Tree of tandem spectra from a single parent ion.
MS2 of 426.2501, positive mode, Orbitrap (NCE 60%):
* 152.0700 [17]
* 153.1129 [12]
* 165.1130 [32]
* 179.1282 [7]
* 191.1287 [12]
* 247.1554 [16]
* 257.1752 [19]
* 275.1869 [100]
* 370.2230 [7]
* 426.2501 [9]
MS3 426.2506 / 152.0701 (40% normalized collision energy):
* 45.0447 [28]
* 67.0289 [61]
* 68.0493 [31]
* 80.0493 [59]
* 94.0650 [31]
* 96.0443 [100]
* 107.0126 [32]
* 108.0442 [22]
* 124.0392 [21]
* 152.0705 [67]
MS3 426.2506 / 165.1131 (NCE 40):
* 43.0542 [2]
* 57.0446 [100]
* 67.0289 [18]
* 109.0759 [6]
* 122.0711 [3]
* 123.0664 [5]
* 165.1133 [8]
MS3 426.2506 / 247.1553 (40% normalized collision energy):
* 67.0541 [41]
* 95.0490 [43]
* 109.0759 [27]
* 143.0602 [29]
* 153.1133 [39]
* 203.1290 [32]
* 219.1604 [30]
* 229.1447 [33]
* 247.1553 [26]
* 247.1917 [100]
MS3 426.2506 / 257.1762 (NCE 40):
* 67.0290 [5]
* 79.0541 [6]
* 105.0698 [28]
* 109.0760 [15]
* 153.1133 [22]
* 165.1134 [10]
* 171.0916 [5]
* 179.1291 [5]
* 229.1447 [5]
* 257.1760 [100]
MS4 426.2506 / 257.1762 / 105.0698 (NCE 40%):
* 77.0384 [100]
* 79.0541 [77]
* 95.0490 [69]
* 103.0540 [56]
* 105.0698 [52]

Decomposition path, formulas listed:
C23H32N5O3+, minus C15H22N4O gives C8H10NO2+
C23H32N5O3+, minus C15H19NO3 gives C8H13N4+
C23H32N5O3+, minus C10H13NO2 gives C13H19N4O+
C23H32N5O3+, minus C8H11NO3 gives C15H21N4+, minus C7H12N4 gives C8H9+
1. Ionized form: [M+H]+
2. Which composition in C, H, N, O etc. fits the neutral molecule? C23H31N5O3
3. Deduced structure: CCCNc1cc(N2CCC(CCC(=O)Nc3ccc4c(c3)OCCO4)CC2)ncn1
